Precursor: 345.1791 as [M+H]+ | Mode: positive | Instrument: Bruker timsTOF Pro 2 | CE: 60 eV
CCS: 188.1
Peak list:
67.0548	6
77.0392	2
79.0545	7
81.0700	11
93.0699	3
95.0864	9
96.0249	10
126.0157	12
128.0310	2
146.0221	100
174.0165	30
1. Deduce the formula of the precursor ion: C17H24F3N2O2+
2. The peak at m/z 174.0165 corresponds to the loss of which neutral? C10H21NO
3. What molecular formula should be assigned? C17H23F3N2O2
4. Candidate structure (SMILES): O=C(NCC(CO)CC1CCCCC1)c1ccc(C(F)(F)F)nc1
